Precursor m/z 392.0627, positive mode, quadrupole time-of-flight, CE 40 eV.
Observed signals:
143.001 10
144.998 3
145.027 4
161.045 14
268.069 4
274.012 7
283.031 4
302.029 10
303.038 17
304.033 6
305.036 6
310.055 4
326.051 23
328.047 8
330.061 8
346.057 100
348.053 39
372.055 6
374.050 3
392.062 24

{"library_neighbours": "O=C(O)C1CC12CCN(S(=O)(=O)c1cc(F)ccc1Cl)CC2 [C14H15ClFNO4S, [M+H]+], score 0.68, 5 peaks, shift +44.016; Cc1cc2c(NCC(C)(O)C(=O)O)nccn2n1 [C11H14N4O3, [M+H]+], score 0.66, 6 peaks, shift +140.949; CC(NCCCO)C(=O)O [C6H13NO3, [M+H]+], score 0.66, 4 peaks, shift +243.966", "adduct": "[M+H]+", "candidate_formulas": "C11H20ClF5NO2PS (-1.7 ppm), C15H13ClF3N3O4 (+1.9 ppm), C9H14F5NO10 (+4.2 ppm), C21H11F2N3OS (-9.4 ppm), C16H12Cl2FN7 (+10.0 ppm); 190 CHNOPSFCl formulas within 10 ppm", "formula": "C15H13ClF3N3O4", "fragments": "346.057 C14H12ClF3N3O2+; 330.061 C14H12ClF3N3O+; 326.051 C14H11ClF2N3O2+; 304.033 C14H5F3N3O2+; 143.001 C5H4ClN2O+", "neutral_losses": "CH2O2 (formic acid (or H2O + CO)) to 346.057", "smiles": "CC(O)(CNc1cnn(-c2cccc(C(F)(F)F)c2)c(=O)c1Cl)C(=O)O"}
